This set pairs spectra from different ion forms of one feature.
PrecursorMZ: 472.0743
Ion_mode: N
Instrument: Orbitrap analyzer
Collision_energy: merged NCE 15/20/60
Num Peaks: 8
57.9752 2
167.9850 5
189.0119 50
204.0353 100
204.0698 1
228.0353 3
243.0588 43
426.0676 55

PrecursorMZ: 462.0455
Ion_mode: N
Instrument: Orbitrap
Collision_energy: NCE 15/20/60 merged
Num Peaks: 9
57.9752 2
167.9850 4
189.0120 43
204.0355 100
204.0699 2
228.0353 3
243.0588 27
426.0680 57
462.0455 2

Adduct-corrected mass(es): 427.0761 from 472.0743 as [M+HCOO]-; 427.0761 from 462.0455 as [M+Cl]-.
Formula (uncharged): C21H18ClN3O3S. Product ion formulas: from the [M+Cl]- precursor, 426.0680 C21H17ClN3O3S-; 167.9850 C7H3ClNO2-. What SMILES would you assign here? COc1ccc(-c2cn3c(CC(=O)Nc4ccc(OC)c(Cl)c4)csc3n2)cc1.
